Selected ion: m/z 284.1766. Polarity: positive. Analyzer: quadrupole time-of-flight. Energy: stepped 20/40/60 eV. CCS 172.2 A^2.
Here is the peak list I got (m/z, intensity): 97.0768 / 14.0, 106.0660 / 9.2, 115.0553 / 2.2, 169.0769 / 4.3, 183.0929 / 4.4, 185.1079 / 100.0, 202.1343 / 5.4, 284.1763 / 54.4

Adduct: [M+H]+
Formula: C17H21N3O
Fragments: 202.1343 C12H16N3+, 185.1079 C12H13N2+, 183.0929 C12H11N2+, 106.0660 C7H8N+, 97.0768 C5H9N2+
Smiles: Cn1ccnc1CC(NC(=O)C1CCC1)c1ccccc1
Name: N-[2-(1-methyl-1H-imidazol-2-yl)-1-phenylethyl]cyclobutanecarboxamide
